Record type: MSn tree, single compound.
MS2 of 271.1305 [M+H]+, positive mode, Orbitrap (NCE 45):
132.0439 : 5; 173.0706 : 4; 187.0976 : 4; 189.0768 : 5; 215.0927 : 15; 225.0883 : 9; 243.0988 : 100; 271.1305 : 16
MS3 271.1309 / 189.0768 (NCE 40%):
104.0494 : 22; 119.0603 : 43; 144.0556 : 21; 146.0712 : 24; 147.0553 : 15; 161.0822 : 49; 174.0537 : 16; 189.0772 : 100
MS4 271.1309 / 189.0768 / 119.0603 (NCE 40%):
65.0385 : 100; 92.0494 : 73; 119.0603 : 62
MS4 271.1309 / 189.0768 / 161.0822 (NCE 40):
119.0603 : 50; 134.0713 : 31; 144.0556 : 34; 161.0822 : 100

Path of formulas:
C13H15N6O+, minus C4H6N2 gives C9H9N4O+, minus CO gives C8H9N4+
Question: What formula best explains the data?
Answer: C13H14N6O
Question: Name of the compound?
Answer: voxtalisib
Question: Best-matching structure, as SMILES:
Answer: Nc1nc(C)c2cc(-c3ccn[nH]3)c(=O)n(CC)c2n1
